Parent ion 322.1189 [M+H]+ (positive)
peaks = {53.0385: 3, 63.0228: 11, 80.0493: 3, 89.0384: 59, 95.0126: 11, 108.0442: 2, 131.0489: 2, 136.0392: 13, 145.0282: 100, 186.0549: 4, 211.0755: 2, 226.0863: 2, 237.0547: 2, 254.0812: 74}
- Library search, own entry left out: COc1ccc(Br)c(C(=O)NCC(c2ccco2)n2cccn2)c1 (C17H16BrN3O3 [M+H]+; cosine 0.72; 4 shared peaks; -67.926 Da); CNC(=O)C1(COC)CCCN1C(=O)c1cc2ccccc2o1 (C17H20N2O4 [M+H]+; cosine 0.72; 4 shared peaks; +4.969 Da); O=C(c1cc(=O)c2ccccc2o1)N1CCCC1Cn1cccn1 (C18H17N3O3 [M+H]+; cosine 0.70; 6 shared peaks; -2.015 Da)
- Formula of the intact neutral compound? C18H15N3O3
- Structure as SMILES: c1(C(CNC(=O)c2cc3ccccc3o2)n2cccn2)ccco1
- Instrument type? Orbitrap ID-X, MSn scans merged into one pseudo-MS2
- Collision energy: NCE 15/20/40/60 merged
